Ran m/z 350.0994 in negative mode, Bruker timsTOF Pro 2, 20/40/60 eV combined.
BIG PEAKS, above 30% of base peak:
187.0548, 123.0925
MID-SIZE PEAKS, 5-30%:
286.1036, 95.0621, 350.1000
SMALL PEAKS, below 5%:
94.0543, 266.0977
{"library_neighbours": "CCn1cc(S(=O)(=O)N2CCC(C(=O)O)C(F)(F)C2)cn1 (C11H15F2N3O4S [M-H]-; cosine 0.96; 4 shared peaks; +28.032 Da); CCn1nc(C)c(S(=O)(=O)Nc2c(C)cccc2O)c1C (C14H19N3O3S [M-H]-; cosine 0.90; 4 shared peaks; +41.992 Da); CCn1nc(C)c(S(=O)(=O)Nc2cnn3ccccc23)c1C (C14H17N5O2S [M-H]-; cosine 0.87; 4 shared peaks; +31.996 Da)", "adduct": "[M-H]-", "formula": "C13H19F2N3O4S", "name": "1-[(1-ethyl-3,5-dimethyl-1H-pyrazol-4-yl)sulfonyl]-3,3-difluoropiperidine-4-carboxylic acid", "smiles": "CCn1nc(C)c(S(=O)(=O)N2CCC(C(=O)O)C(F)(F)C2)c1C"}
